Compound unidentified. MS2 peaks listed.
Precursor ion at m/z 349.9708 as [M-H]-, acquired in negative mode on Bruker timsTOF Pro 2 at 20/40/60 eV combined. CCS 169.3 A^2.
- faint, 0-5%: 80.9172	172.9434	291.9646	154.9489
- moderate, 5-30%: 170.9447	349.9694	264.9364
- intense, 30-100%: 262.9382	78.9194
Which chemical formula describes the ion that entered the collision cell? C11H13BrNO5S-
From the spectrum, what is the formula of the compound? C11H14BrNO5S
Count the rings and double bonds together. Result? 5
Which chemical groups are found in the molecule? carboxylic acid; sulfonamide; benzene ring; aryl bromide
Any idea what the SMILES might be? CCOc1ccc(S(=O)(=O)N(C)CC(=O)O)cc1Br
